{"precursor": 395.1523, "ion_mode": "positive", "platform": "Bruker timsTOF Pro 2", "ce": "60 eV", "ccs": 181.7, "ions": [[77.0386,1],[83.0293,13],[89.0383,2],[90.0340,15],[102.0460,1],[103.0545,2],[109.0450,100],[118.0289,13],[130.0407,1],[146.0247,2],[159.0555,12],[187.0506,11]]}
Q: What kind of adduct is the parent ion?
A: [M+H]+
Q: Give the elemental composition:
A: C21H19FN4O3
Q: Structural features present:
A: amide; lactam; benzene ring; piperazine; aryl fluoride
Q: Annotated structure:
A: Cc1nnc(-c2cccc(C(=O)N3CCN(Cc4cccc(F)c4)C(=O)C3)c2)o1
Q: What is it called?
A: 1-[(3-fluorophenyl)methyl]-4-[3-(5-methyl-1,3,4-oxadiazol-2-yl)benzoyl]piperazin-2-one
